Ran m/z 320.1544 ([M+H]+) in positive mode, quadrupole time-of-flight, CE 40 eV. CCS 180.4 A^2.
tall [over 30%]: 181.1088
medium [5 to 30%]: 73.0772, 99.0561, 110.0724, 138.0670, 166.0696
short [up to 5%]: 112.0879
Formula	C15H21N5OS
Smiles	Cc1nn(C)cc1NC(=O)NCCN1CCc2sccc2C1
Name	3-(1,3-dimethyl-1H-pyrazol-4-yl)-1-(2-{4H,5H,6H,7H-thieno[3,2-c]pyridin-5-yl}ethyl)urea
